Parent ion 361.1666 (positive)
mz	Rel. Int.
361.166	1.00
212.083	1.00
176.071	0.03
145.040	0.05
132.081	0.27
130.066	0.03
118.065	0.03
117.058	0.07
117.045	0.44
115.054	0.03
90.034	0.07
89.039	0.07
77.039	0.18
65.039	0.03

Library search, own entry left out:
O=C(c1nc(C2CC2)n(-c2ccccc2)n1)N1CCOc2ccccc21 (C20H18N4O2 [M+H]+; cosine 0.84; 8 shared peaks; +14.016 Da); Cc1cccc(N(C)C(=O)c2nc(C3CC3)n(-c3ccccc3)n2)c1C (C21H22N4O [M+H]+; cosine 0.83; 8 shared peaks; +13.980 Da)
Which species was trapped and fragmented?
[M+H]+
Formula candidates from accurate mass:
C21H20N4O2 (+1.9 ppm), C16H28F4S2 (+6.9 ppm), C16H18F2N8 (-8.1 ppm); 78 CHNOPSFCl formulas within 10 ppm
What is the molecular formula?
C21H20N4O2
Assign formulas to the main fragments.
212.083 C12H10N3O+, 132.081 C9H10N+, 77.039 C6H5+
Which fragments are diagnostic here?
77.039 = phenyl
Translate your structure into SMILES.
O=C(c1nc(C2CC2)n(-c2ccccc2)n1)N1CC(CO)c2ccccc21
Instrument:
Bruker timsTOF Pro 2
Which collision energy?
20/40/60 eV combined
Collision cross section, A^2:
190.9
